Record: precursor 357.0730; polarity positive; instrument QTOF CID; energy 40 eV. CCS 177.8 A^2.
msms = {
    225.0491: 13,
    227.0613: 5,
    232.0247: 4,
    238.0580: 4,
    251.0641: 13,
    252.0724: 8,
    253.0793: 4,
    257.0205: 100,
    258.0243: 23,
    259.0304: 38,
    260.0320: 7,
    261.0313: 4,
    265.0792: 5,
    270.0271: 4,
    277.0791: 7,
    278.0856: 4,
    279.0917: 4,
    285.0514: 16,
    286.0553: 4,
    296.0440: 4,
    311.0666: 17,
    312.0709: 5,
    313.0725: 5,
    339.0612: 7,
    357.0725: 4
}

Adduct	[M+H]+
Formula	C18H16N2O2S2
Smiles	C1(=O)OC(C)CC1Sc1ncnc2scc(-c3ccc(C)cc3)c12
